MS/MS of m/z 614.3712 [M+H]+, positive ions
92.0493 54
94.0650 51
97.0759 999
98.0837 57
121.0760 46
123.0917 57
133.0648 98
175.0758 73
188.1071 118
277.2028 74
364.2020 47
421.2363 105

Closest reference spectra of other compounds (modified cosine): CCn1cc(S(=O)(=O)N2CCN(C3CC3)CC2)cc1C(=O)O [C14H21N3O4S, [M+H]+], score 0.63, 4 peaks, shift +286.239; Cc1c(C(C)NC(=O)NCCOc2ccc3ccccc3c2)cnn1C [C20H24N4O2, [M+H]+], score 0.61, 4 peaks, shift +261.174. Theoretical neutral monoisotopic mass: 613.3628. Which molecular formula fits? C36H47N5O4. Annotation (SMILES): CC(C)(C)NC(=O)C1CN(Cc2cccnc2)CCN1CC(O)CC(Cc1ccccc1)C(=O)NC1c2ccccc2CC1O. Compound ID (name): indinavir. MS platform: Orbitrap ID-X. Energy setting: stepped or merged NCE 20/30/60.
